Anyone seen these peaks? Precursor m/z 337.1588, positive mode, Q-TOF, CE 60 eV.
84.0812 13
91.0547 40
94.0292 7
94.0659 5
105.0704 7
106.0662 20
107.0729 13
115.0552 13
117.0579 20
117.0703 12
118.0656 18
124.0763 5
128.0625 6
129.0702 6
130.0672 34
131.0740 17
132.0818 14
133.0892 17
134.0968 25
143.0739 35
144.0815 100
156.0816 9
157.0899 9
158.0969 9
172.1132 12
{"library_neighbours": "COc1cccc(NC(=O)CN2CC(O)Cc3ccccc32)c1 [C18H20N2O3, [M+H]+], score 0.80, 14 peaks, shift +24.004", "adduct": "[M+H]+", "formula": "C17H24N2O3S", "diagnostic_ions": "91.0547 = benzyl/tropylium", "smiles": "CC(C)S(=O)(=O)Cc1cccc(NC2CCN(C3CC3)C2=O)c1"}
